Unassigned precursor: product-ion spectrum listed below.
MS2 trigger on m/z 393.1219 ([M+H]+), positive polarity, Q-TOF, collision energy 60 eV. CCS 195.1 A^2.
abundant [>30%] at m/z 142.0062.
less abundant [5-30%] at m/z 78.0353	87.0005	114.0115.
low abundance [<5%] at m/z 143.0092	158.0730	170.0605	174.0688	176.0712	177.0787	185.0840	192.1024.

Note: [M+H]+ assumed; M = 393.1219 - 1.0073 = 392.1146 Da.
Elemental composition C19H21ClN2O5 (+1.8 ppm, RDBE 10), picked from 162 formulas within 10 ppm.
Reading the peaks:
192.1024 C11H14NO2+, loss of C8H8ClNO3
176.0712 C10H10NO2+, loss of C9H12ClNO3
142.0062 C6H5ClNO+, loss of C13H17NO4
114.0115 C5H5ClN+, loss of C14H17NO5
78.0353 C5H4N+, loss of C14H18ClNO5
Structural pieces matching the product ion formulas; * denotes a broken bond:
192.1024 *C1c2cc(OC)c(OC)cc2CCN1*
142.0062 *C(=O)c1cc(Cl)cn1C
114.0115 *c1cc(Cl)cn1C
78.0353 *c1cc(*)n(C)c1
The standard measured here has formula C19H21ClN2O5 and structure COc1cc2c(cc1OC)C(CC(=O)O)N(C(=O)c1cc(Cl)cn1C)CC2.
